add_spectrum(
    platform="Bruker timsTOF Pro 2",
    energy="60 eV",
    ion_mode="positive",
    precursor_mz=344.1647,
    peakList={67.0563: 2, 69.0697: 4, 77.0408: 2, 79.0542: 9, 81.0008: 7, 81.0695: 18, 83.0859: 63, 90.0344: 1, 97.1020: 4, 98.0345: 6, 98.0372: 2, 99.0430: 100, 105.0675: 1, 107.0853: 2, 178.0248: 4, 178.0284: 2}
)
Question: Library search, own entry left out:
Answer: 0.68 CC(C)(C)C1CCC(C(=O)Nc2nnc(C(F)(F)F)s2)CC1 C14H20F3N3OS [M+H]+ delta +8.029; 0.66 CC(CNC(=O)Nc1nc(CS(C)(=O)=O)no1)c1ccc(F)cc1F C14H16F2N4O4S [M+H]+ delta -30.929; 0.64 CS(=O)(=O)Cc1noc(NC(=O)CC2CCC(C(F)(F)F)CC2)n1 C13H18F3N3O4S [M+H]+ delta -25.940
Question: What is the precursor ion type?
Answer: [M+H]+
Question: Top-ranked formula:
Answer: C15H25N3O4S
Question: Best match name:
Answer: 4-tert-butyl-N-[3-(methanesulfonylmethyl)-1,2,4-oxadiazol-5-yl]cyclohexane-1-carboxamide
Question: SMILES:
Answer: CC(C)(C)C1CCC(C(=O)Nc2nc(CS(C)(=O)=O)no2)CC1
